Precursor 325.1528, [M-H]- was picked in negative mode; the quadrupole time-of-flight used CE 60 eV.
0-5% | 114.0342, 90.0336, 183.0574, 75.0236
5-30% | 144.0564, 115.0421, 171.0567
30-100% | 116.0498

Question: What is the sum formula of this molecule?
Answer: C15H18N8O
Question: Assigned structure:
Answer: CC(C)CN(Cc1nnn[nH]1)C(=O)c1ccc(-n2ccnn2)cc1
